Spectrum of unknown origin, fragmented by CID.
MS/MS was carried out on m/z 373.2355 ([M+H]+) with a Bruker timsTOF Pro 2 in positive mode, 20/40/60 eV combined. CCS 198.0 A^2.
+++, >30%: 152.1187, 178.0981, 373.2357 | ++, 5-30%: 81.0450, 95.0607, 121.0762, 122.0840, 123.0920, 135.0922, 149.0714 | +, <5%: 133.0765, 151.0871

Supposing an [M+H]+ ion, M works out to 373.2355 - 1.0073 = 372.2282 Da.
Of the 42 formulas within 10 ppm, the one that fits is C19H28N6O2 (+2.3 ppm, RDBE 9).
Subformula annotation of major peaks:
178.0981 C9H12N3O+, loss of C10H17N3O
152.1187 C8H14N3+, loss of C11H15N3O2
135.0922 C8H11N2+, loss of C11H18N4O2
123.0920 C7H11N2+, loss of C12H18N4O2
81.0450 C4H5N2+, loss of C15H24N4O2
Structural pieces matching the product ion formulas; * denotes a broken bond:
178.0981 *C(=O)N1CCCC(c2ncc[nH]2)C1
152.1187 *N1CCCC(c2ncc[nH]2)C1
135.0922 *CCCC(C*)c1ncc[nH]1
81.0450 *C(*)c1ncc[nH]1
The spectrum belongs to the C19H28N6O2 compound CC(NC(=O)N1CCCC(c2ncc[nH]2)C1)c1nc(C2CCCCC2)no1.
